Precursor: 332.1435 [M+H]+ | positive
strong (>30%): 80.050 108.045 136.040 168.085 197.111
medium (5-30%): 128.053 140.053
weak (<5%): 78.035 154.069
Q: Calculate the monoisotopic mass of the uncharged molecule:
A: 331.1354
Q: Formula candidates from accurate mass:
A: C10H21N9S2 (+0.3 ppm), C17H21N3O2S (+2.3 ppm), C19H22ClNO2 (+7.0 ppm), C14H23Cl2N5 (+9.6 ppm); 55 CHNOPSFCl formulas within 10 ppm
Q: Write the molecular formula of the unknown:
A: C17H21N3O2S
Q: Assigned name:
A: 1-{2-[3-(4-ethyl-1,3-thiazol-2-yl)piperidin-1-yl]-2-oxoethyl}-1,2-dihydropyridin-2-one
Q: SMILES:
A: CCc1csc(C2CCCN(C(=O)Cn3ccccc3=O)C2)n1
Q: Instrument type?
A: Bruker timsTOF Pro 2
Q: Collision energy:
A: 40 eV
Q: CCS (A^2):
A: 169.2
